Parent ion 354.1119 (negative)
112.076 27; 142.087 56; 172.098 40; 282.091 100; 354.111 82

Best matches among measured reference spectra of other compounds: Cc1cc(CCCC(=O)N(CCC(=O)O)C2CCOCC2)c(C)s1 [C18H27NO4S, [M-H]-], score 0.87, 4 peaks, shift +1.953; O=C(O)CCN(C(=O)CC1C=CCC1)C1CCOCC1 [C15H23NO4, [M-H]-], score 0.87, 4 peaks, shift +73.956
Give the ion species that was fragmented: [M-H]-
Which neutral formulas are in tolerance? C9H19F5N5O2P (-1.3 ppm), C17H22ClNO5 (+1.5 ppm), C10H20Cl2FN9 (-3.1 ppm); 79 CHNOPSFCl formulas within 10 ppm
Proposed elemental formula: C17H22ClNO5
Identity: 3-{2-[(2-chlorophenyl)methoxy]-N-(oxan-4-yl)acetamido}propanoic acid
What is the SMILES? OC(=O)CCN(C(=O)COCc1ccccc1Cl)C1CCOCC1
MS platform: Bruker timsTOF Pro 2
Collision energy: stepped 20/40/60 eV
Collision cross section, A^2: 185.4
